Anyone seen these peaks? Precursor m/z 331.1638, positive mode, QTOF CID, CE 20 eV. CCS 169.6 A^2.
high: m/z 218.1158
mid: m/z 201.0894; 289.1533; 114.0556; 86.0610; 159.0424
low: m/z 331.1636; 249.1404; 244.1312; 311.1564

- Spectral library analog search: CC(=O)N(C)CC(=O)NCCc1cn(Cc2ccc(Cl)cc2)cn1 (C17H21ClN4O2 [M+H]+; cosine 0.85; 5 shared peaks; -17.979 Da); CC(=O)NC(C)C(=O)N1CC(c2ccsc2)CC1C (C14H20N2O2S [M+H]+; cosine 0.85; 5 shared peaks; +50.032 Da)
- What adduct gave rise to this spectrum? [M+H]+
- Molecular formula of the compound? C16H21F3N2O2
- Losses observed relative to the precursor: C2H2O (ketene) to 289.1533
- Connectivity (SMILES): CC(=O)NC(C)C(=O)NCC(C)(C)c1cccc(C(F)(F)F)c1
